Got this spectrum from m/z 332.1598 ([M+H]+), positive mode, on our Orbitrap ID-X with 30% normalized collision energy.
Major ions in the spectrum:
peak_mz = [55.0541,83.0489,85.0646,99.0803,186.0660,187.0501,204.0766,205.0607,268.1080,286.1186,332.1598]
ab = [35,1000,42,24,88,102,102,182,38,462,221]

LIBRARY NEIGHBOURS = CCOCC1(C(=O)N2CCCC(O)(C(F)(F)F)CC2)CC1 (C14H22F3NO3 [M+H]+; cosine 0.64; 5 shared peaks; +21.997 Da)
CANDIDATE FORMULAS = C17H21N3O4 (-2.1 ppm), C17H24ClF2NO (+3.2 ppm), C10H27ClN5O3P (-4.5 ppm); 20 CHNOPSFCl formulas within 5 ppm
FORMULA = C17H21N3O4
GROUPS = amide; pyridine; pyrimidine
SMILES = CCOC1COCCC1NC(=O)c1cccn2c(=O)cc(C)nc12
